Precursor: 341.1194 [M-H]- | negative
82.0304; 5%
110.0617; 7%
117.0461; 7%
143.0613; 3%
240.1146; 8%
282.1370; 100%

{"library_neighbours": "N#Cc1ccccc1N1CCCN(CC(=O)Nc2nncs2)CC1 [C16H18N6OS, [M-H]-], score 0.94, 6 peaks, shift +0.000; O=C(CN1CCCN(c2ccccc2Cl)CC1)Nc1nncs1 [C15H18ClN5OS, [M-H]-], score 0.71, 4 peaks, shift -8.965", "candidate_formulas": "C16H18N6OS (+1.2 ppm), C8H19F5N6OS (+1.6 ppm), C13H25ClFN2O3P (-2.5 ppm), C18H18F4O2 (+7.0 ppm), C17H23ClO5 (+9.6 ppm); 71 CHNOPSFCl formulas within 10 ppm", "formula": "C16H18N6OS", "fragments": "240.1146 C14H14N3O-; 143.0613 C9H7N2-; 117.0461 C7H5N2-; 110.0617 C6H8NO-; 82.0304 C4H4NO-", "smiles": "N#Cc1ccc(N2CCCN(CC(=O)Nc3nncs3)CC2)cc1", "instrument": "Bruker timsTOF Pro 2", "collision_energy": "40 eV", "ccs": "182.7"}
